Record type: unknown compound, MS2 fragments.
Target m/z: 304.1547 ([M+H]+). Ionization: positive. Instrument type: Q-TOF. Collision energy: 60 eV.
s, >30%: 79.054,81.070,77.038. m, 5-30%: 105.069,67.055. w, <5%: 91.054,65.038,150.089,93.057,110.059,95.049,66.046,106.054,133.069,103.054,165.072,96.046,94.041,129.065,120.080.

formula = C17H21NO4
smiles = CC(COc1ccccc1)(NC(=O)C1CC1C1CC1)C(=O)O
